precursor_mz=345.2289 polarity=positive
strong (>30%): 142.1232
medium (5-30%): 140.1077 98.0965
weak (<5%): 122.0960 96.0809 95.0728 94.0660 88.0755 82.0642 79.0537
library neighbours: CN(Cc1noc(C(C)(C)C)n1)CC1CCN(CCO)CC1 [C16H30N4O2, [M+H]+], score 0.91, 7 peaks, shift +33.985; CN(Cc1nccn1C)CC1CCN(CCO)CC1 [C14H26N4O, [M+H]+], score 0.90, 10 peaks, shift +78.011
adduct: [M+H]+
candidate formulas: C10H30FN8O2P (+0.8 ppm), C19H28N4O2 (+1.2 ppm), C19H36OS2 (+2.5 ppm); 23 CHNOPSFCl formulas within 10 ppm
formula: C19H28N4O2
fragments: 142.1232 C8H16NO+, 140.1077 C8H14NO+, 98.0965 C6H12N+, 96.0809 C6H10N+, 94.0660 C6H8N+
smiles: CC(c1nnc(-c2ccccc2)o1)N(C)CC1CCN(CCO)CC1
instrument: Bruker timsTOF Pro 2
collision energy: 60 eV
ccs: 182.9
